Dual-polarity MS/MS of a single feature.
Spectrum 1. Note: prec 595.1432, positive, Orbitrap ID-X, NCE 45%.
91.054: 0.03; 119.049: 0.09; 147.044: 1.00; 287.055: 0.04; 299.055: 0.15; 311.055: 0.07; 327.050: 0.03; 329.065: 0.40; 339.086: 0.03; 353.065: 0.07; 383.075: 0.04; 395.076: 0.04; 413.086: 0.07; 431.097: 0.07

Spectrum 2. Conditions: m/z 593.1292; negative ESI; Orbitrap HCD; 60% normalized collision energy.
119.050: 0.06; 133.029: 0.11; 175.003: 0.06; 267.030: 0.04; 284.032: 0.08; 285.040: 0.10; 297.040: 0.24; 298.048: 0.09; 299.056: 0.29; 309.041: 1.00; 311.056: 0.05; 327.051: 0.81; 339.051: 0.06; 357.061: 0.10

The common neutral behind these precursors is 594.1359 from 595.1432 as [M+H]+; 594.1365 from 593.1292 as [M-H]-.
1. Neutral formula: C30H26O13
2. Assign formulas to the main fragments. from the [M-H]- precursor, 327.051 C17H11O7-, 309.041 C17H9O6-, 299.056 C16H11O6-, 297.040 C16H9O6-, 133.029 C8H5O2-
3. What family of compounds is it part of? Phenylpropanoids and polyketides / Flavonoids
4. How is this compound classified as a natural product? Shikimates and Phenylpropanoids; Flavonoids; Flavones
5. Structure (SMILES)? O=C(C=Cc1ccc(O)cc1)OC1C(c2c(O)cc(O)c3c(=O)cc(-c4ccc(O)c(O)c4)oc23)OC(CO)C(O)C1O
6. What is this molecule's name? Orientin-2''-O-p-trans-coumarate
7. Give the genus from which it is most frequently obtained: Trigonella
